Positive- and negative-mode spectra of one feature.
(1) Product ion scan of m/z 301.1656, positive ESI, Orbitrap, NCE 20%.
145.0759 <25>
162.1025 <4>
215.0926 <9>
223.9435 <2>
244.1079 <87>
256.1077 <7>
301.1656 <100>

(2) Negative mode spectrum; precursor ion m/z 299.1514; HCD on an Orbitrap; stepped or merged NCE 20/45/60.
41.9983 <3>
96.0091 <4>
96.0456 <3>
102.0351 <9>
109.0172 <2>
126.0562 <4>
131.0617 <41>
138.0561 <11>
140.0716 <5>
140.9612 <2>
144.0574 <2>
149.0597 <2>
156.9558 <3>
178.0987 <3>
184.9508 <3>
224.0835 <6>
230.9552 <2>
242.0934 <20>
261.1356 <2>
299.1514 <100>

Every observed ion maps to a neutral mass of 300.1583 from 301.1656 as [M+H]+, 300.1587 from 299.1514 as [M-H]-.
What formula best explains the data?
C16H20N4O2
Formula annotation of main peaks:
from the [M+H]+ precursor, 256.1077 C14H14N3O2+; 244.1079 C13H14N3O2+; 162.1025 C9H12N3+; 145.0759 C9H9N2+
Assigned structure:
CCN1CC(C(=O)NCc2nc3ccccc3n2C)CC1=O
